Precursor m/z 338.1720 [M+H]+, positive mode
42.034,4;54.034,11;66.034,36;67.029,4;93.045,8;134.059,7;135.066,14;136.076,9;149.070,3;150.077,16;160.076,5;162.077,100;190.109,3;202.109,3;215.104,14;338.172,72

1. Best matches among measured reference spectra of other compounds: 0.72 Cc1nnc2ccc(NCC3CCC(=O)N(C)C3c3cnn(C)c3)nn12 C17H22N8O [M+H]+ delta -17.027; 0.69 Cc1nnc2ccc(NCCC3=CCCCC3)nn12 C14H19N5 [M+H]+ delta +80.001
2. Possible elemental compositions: C17H19N7O (-1.1 ppm), C16H29ClFNOS (+1.4 ppm), C15H28ClNO5 (-2.6 ppm), C11H24ClF4N5 (-2.7 ppm); 17 CHNOPSFCl formulas within 5 ppm
3. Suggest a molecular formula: C17H19N7O
4. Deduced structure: Cc1nnc2ccc(N3CC(Cn4nc5c(cc4=O)CCC5)C3)nn12
5. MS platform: Orbitrap ID-X, MSn scans merged into one pseudo-MS2
6. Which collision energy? NCE 20/40/45/60 merged
